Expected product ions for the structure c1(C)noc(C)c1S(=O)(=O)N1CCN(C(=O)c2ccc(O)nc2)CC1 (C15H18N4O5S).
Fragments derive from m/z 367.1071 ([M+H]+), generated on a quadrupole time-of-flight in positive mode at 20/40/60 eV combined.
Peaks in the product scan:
66.0339 <2%> 85.0760 <3%> 94.0291 <14%> 122.0242 <100%> 246.0910 <12%> 367.1077 <7%>
Ion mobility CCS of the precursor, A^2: 185.9
